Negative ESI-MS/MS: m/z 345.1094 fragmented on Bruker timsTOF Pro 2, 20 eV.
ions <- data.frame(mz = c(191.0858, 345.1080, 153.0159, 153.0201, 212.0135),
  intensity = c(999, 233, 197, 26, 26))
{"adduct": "[M-H]-", "neutral_mass": "346.1163", "candidate_formulas": "C15H20F2N2O3S (+1.2 ppm), C16H13F3N6 (+3.7 ppm), C15H23ClF4S (+6.3 ppm); 88 CHNOPSFCl formulas within 10 ppm", "formula": "C15H20F2N2O3S", "precursor_ion": "C15H19F2N2O3S-", "groups": "amide; sulfonamide; benzene ring; piperidine; aryl fluoride", "smiles": "CS(=O)(=O)NCC1CCCN(C(=O)Cc2cc(F)ccc2F)C1"}
